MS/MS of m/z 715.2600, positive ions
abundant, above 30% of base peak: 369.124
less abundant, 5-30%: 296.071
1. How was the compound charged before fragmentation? [2M+Na]+
2. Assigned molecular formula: C18H22N2O3S
3. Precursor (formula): C36H44N4NaO6S2+
4. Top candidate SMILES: CN(C)C(=O)C(C)(C)NS(=O)(=O)c1ccccc1-c1ccccc1
5. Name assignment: 2-{[1,1'-biphenyl]-2-sulfonamido}-N,N,2-trimethylpropanamide
6. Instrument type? Bruker timsTOF Pro 2
7. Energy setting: 40 eV
8. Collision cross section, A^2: 256.2
